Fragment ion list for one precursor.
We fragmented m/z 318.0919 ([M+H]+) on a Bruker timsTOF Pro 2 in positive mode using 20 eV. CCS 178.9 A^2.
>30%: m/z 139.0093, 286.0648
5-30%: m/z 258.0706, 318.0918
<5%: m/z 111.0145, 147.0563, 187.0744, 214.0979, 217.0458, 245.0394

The [M+H]+ assignment implies a neutral mass of 318.0919 - 1.0073 = 317.0846 Da.
Filtering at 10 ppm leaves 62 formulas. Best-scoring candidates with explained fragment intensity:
C13H20NO4PS -1.4 ppm, 100%
C15H15N3O3S +3.8 ppm, 100%
C11H19F3NO2PS +6.3 ppm, 100%
Rather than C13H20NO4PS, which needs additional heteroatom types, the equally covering C15H15N3O3S is selected (+3.8 ppm, RDBE 10).
Observed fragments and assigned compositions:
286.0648 C14H12N3O2S+, loss of methanol (CH4O)
258.0706 C13H12N3OS+, loss of C2H4O2
147.0563 C8H7N2O+, loss of C7H9NO2S
111.0145 C5H5NS+, loss of C10H11N2O3
Rough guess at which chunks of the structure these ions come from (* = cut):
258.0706 *Cc1nc(C)c(-c2nc(-c3ccc(*)cc3)no2)s1
147.0563 *c1ccc(-c2noc(*)n2)cc1
111.0145 *Cc1nc(C)c(*)s1
Match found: C15H15N3O3S / COCc1nc(C)c(-c2nc(-c3ccc(OC)cc3)no2)s1
